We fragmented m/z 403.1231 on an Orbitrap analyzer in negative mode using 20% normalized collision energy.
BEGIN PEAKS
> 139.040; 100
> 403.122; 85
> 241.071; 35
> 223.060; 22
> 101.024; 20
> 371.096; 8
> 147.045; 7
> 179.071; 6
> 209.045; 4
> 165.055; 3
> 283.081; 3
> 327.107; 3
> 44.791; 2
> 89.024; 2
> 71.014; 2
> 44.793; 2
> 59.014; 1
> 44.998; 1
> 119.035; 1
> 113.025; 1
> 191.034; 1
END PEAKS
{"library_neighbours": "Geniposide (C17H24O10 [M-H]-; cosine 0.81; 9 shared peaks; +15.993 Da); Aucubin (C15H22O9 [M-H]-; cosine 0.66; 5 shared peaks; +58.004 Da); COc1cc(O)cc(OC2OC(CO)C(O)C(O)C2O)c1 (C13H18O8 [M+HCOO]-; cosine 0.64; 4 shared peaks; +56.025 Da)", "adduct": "[M-H]-", "candidate_formulas": "C14H16N10O5 (-0.3 ppm), C15H23F3O9 (+2.4 ppm), C11H22F6N4O3S (-3.2 ppm), C17H24O11 (-3.7 ppm), C10H23F2N8O3PS (-3.9 ppm); 82 CHNOPSFCl formulas within 5 ppm", "formula": "C17H24O11", "class": "Lipids and lipid-like molecules > Prenol lipids > Terpene glycosides", "np_class": "Terpenoids / Monoterpenoids / Iridoids monoterpenoids", "smiles": "O=C(OC)C1=COC(OC2OC(CO)C(O)C(O)C2O)C2C(C(=O)O)CCC12", "name": "11-Methylforsythide", "reported_from": "Forsythia europaea"}
